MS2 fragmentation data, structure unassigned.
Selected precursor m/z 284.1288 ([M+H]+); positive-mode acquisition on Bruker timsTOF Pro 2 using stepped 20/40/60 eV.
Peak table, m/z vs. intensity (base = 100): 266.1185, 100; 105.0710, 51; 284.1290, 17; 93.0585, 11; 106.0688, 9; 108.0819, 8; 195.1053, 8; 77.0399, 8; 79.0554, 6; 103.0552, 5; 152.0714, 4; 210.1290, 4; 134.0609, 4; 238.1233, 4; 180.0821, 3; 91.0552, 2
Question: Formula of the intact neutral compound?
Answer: C17H17NO3
Question: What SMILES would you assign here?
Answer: Cc1ccc(NC(=O)Cc2cccc(C)c2)cc1C(=O)O
Question: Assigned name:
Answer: 2-methyl-5-[2-(3-methylphenyl)acetamido]benzoic acid
